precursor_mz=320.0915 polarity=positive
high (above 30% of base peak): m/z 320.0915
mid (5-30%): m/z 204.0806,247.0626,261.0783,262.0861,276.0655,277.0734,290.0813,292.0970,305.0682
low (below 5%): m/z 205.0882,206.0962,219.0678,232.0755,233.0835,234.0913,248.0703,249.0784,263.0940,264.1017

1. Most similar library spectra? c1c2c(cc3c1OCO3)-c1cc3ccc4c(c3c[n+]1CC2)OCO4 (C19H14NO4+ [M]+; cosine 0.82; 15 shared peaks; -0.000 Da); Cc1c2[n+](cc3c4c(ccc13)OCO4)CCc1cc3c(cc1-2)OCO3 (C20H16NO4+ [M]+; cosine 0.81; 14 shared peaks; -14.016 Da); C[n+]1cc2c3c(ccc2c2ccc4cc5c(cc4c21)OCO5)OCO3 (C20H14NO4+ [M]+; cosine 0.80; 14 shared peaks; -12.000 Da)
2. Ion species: [M]+
3. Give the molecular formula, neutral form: C19H14NO4+
4. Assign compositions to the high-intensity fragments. 305.0682 C18H11NO4+, 292.0970 C18H14NO3+, 290.0813 C18H12NO3+, 277.0734 C17H11NO3+, 276.0655 C17H10NO3+, 262.0861 C17H12NO2+, 247.0626 C16H9NO2+, 204.0806 C15H10N+
5. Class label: Protoberberine alkaloids and derivatives
6. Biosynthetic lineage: Alkaloids / Tyrosine alkaloids
7. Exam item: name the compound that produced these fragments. Pseudocoptisine
8. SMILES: c1c2c(cc3c1OCO3)-c1cc3cc4c(cc3c[n+]1CC2)OCO4
9. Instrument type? Orbitrap ID-X
10. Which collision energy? merged NCE 20/60/75
